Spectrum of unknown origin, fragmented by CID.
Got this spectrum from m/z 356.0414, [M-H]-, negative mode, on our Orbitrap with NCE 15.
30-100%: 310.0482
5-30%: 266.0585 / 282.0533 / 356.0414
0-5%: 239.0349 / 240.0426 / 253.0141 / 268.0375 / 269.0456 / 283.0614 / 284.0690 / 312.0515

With [M-H]- as the ion type, we get M = 356.0414 + 1.0073 = 357.0487.
Formula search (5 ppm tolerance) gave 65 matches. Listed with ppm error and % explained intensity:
C7H15ClF3N5O4S +0.4 ppm, 96%
C17H11NO8 +0.6 ppm, 96%
C9H12F5NO8 +1.0 ppm, 96%
C8H19ClF2N3O4PS -1.0 ppm, 96%
C15H13F2NO5S +1.2 ppm, 96%
Equal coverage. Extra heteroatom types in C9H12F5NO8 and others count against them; C17H11NO8 stands (+0.6 ppm, RDBE 13).
Subformula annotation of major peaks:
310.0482 C17H10O6-, loss of a nitro radical (NO2)
282.0533 C16H10O5-, loss of CNO3
269.0456 C15H9O5-, loss of C2HNO3
266.0585 C16H10O4-, loss of CNO4
Each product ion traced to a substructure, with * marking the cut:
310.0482 *c1cc2c(OC)cc(O)cc2c2c3c(cc(C(=O)O)c12)OCO3
282.0533 *c1cc(O)cc2c1cc(*)c1c(C(=O)O)cc3c(c12)OCO3
266.0585 *c1cc2c(c3c1c(*)cc1c(OC)cc(O)cc13)OCO2
Biosynthetic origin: Alkaloids > Tyrosine alkaloids
In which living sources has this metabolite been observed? Aristolochia pubescens, Aristolochia mollissima, Aristolochia kaempferi, Aristolochia heterophylla
Annotated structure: Aristolochic acid d (C17H11NO8), COc1cc(O)cc2c1cc([N+](=O)[O-])c1c(C(=O)O)cc3c(c12)OCO3
